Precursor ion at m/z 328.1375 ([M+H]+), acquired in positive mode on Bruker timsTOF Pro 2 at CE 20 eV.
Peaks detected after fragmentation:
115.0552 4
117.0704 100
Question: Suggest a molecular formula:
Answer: C19H21NO2S
Question: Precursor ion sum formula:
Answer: C19H22NO2S+
Question: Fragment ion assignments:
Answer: 117.0704 C9H9+, 115.0552 C9H7+
Question: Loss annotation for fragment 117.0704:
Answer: C10H13NO2S
Question: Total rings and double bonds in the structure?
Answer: 10
Question: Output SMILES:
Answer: C(=O)(C(C)S(=O)CC=Cc1ccccc1)N(C)c1ccccc1
Question: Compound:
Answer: N-methyl-N-phenyl-2-(3-phenylprop-2-ene-1-sulfinyl)propanamide
